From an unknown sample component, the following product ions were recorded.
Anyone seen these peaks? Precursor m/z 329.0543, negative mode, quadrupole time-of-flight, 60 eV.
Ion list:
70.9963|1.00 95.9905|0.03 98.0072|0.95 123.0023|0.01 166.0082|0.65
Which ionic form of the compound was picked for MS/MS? [M-H]-
Formula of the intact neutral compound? C15H14N4OS2
Which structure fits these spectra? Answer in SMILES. Cc1ccc(Cc2nnc(NC(=O)c3scnc3C)s2)cc1
